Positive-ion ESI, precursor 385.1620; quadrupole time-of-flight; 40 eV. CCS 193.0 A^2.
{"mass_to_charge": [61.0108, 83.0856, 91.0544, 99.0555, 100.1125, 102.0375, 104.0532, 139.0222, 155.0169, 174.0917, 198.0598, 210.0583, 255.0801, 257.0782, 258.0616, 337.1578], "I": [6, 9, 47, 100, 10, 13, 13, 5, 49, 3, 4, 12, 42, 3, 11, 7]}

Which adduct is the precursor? [M+H]+
Top-ranked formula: C18H28N2O3S2
Which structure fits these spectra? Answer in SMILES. CSCCC(NS(=O)(=O)c1ccc(C)cc1)C(=O)NC1CCCCC1
